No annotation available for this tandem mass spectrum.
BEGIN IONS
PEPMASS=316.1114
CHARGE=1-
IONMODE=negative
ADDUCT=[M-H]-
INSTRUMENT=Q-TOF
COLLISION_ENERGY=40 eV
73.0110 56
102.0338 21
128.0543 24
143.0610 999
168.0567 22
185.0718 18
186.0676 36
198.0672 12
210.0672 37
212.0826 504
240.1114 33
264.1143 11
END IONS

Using [M-H]-, the arithmetic 316.1114 + 1.0073 gives 317.1187 Da for M.
Elemental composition C16H19N3O2S (-3.5 ppm, RDBE 9), picked from 51 formulas within 10 ppm.
Assign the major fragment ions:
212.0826 C12H10N3O-, loss of C4H8OS
210.0672 C12H8N3O-, loss of C4H10OS
186.0676 C10H8N3O-, loss of C6H10OS
143.0610 C9H7N2-, loss of C7H11NO2S
73.0110 C3H5S-, loss of C13H13N3O2
Note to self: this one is CC1CN(C(=O)c2cc(-c3ccccc3)[nH]n2)CCS(=O)C1, C16H19N3O2S.
